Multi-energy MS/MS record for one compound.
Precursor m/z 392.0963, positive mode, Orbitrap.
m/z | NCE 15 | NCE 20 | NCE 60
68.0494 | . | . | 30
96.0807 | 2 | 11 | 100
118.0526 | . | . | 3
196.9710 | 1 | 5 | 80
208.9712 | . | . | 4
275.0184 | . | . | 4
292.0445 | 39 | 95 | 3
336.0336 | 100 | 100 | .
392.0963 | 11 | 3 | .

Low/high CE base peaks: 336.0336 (C14H15BrN3O2+) / 96.0807 (C6H10N+).
1. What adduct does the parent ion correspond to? [M+H]+
2. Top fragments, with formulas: 336.0336 C14H15BrN3O2+; 292.0445 C13H15BrN3+; 196.9710 C7H6BrN2+; 96.0807 C6H10N+; 68.0494 C4H6N+
3. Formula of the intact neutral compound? C18H22BrN3O2
4. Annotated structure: CC(C)(C)OC(=O)N1C2CCC(C2)C1c1nc2ccc(Br)cc2[nH]1
